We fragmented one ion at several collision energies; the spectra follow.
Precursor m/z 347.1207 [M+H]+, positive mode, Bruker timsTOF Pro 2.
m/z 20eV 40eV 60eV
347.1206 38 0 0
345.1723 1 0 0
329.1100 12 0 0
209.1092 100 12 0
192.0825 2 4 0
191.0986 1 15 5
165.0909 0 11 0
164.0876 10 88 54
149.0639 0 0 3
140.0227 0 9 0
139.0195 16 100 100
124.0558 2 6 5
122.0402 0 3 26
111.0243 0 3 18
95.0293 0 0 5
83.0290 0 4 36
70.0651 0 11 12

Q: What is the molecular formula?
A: C18H16F2N2O3
Q: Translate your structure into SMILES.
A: O=C(NC1CCCN(c2ccccc2F)C1=O)c1ccc(O)cc1F
Q: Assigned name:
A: 2-fluoro-N-[1-(2-fluorophenyl)-2-oxopiperidin-3-yl]-4-hydroxybenzamide
